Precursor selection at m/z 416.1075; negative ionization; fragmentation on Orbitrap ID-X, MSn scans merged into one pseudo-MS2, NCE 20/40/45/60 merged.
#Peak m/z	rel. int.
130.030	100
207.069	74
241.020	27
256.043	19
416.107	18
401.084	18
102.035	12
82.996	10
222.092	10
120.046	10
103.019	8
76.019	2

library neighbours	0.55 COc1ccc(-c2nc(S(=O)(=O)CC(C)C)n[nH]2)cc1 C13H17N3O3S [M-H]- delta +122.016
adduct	[M-H]-
candidate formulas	C23H19N3O3S (+0.2 ppm), C15H27Cl2FN3O3P (-0.8 ppm), C17H24ClF4NO2S (-1.1 ppm), C11H19F3N7O5P (+2.5 ppm), C13H20N7O7P (-3.4 ppm); 100 CHNOPSFCl formulas within 5 ppm
formula	C23H19N3O3S
precursor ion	C23H18N3O3S-
fragments	401.084 C22H15N3O3S-; 82.996 C4H3S-
smiles	c1(C)nn(-c2ccccc2)c(NC(=O)c2cccs2)c(-c2ccc(OC)cc2)c1=O
